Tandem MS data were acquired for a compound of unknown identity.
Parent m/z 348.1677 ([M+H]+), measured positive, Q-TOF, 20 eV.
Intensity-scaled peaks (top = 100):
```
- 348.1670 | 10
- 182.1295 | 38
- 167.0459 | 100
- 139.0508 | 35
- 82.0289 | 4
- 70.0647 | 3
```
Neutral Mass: 347.1594
Fragments: 182.1295 C9H16N3O+, 167.0459 C7H7N2O3+, 139.0508 C6H7N2O2+
Formula: C16H21N5O4
Groups: amide; pyrrolidine; pyrimidine
Smiles: CC(C)c1nc(C2CCCN2C(=O)Cn2ccc(=O)n(C)c2=O)no1
